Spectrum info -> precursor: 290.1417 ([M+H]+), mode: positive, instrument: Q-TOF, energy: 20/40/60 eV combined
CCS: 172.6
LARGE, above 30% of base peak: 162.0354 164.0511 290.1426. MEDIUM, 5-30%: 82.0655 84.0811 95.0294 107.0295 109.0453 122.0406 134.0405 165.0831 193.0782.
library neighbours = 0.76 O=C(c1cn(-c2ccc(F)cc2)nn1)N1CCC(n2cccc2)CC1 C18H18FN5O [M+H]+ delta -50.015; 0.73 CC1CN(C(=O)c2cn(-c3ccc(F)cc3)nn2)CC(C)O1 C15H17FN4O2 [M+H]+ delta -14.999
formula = C14H16FN5O
fragments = 109.0453 C7H6F+, 95.0294 C6H4F+, 82.0655 C5H8N+
diagnostic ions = 109.0453 = fluorobenzyl
groups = amide; primary amine; benzene ring; pyrrolidine; aryl fluoride
smiles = Fc1ccc(-n2cc(C(=O)N3CCC(CN)C3)nn2)cc1
